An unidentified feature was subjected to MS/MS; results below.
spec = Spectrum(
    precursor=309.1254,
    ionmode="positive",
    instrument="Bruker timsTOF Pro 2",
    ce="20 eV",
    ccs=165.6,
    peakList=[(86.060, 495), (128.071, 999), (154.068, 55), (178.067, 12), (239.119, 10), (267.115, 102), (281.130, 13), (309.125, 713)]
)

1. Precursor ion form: [M+H]+
2. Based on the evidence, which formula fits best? C15H17FN2O4
3. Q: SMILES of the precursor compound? CC(=O)N1CCOC(C(=O)N2CCOc3ccc(F)cc32)C1
